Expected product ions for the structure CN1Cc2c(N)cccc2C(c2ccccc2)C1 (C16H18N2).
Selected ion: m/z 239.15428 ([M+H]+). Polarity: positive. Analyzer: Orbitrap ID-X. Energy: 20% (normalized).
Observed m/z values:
239.15436 100 C16H19N2+
196.11211 11 C14H14N+
208.11226 5 C15H14N+
44.04950 4 C2H6N+
91.05415 4 C7H7+
210.12795 2 C15H16N+
130.06509 2 C9H8N+
